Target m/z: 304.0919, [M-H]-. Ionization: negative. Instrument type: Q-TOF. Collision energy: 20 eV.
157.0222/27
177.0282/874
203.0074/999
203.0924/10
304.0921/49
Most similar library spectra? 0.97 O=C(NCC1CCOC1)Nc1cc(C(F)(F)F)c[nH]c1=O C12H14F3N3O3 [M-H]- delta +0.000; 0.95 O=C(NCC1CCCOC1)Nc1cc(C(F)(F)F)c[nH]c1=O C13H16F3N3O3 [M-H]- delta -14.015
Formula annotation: C12H14F3N3O3
Which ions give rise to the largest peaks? 203.0074 C7H2F3N2O2-, 177.0282 C6H4F3N2O-
Q: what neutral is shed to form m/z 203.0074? C5H11NO
Note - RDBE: 6
SMILES: O=C(Nc1cc(C(F)(F)F)c[nH]c1=O)NC1CCOCC1
